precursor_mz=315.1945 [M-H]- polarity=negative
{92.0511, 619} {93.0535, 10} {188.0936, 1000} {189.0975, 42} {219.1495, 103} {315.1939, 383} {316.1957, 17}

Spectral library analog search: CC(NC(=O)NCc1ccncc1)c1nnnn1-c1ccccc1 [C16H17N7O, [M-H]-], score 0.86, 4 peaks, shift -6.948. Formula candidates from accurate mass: C18H27F3O (+1.2 ppm), C16H24N6O (+2.0 ppm), C10H26F2N6O3 (-5.3 ppm), C20H28O3 (-6.5 ppm); 16 CHNOPSFCl formulas within 10 ppm. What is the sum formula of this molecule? C16H24N6O. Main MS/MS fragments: 188.0936 C9H10N5-, 92.0511 C6H6N-. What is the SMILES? CCC(C)(CC)NC(=O)NC(C)c1nnnn1-c1ccccc1. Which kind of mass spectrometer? Bruker timsTOF Pro 2. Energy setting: stepped 20/40/60 eV. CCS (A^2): 178.6.
